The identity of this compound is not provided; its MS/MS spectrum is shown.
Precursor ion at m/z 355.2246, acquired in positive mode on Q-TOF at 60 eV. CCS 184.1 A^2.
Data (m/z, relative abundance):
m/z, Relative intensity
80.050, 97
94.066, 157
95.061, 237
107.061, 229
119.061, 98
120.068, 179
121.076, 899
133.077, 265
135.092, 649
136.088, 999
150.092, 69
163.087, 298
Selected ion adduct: [M+H]+
Based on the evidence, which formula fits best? C19H26N6O
Structural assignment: Cc1cnc(NCC2CCC(=O)N(C3CC3)C2c2nccn2C)nc1C
